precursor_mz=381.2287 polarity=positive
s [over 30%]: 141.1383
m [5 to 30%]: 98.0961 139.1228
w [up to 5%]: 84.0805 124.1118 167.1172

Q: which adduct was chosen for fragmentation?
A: [M+H]+
Q: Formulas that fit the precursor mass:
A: C14H30ClFN8O (-0.2 ppm), C22H28N4O2 (+0.5 ppm), C12H29FN10OS (-4.3 ppm); 23 CHNOPSFCl formulas within 5 ppm
Q: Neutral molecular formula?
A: C22H28N4O2
Q: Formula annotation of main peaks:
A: 141.1383 C8H17N2+; 139.1228 C8H15N2+; 98.0961 C6H12N+
Q: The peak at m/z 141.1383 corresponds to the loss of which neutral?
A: C14H12N2O2
Q: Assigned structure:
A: O=C(NCc1ccc(Cn2ccccc2=O)cc1)N1CCN2CCCCC2C1
Q: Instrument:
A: Orbitrap ID-X
Q: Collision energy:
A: 60% (normalized)
